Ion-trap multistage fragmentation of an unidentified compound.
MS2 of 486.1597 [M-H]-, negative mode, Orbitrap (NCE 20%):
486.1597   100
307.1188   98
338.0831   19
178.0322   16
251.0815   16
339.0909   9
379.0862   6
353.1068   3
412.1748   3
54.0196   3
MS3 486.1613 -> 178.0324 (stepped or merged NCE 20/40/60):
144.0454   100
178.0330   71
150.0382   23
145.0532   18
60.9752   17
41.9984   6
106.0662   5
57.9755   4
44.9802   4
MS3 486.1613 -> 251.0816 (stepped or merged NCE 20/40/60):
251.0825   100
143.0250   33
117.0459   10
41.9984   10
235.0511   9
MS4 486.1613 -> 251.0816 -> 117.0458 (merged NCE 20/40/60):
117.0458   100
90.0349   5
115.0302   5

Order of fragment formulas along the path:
C26H24N5O3S- -(C17H16N4O2)-> C9H8NOS-
Q: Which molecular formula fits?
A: C26H25N5O3S
Q: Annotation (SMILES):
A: COc1ccccc1C(=O)Nc1ccc(-c2nnc(SCC(=O)Nc3ccc(C)cc3)n2C)cc1
